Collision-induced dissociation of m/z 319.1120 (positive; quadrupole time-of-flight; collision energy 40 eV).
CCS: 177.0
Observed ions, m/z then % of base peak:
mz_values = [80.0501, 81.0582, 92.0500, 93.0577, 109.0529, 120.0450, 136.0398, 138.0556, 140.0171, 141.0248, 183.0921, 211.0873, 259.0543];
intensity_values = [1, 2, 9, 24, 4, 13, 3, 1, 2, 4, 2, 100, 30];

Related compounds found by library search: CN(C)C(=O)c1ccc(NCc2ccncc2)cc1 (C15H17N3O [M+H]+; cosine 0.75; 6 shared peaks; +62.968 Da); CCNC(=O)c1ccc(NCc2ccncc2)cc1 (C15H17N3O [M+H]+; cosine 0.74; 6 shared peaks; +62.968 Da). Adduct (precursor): [M+H]+. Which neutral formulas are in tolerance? C16H18N2O3S (+2.9 ppm), C10H20F2N2O5S (-4.3 ppm), C10H19N6O2PS (+6.1 ppm); 66 CHNOPSFCl formulas within 10 ppm. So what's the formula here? C16H18N2O3S. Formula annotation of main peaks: 259.0543 C13H11N2O2S+, 211.0873 C13H11N2O+, 93.0577 C6H7N+. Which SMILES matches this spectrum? Cc1ccc(C(=O)Nc2ccccc2S(=O)(=O)C(C)C)cn1.
